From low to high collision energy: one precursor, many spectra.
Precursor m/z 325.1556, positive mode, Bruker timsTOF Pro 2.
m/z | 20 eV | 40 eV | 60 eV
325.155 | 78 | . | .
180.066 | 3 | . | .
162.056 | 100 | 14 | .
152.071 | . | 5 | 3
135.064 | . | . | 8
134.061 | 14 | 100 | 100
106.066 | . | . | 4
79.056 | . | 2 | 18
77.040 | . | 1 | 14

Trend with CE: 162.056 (C9H8NO2+) dominant early, 134.061 (C8H8NO+) dominant late.
1. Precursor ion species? [M+H]+
2. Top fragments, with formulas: 162.056 C9H8NO2+, 134.061 C8H8NO+, 79.056 C6H7+, 77.040 C6H5+
3. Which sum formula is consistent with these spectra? C19H20N2O3
4. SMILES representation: O=C(c1cc2c(cn1)OCCC2)N(c1ccccc1)C1CCOC1
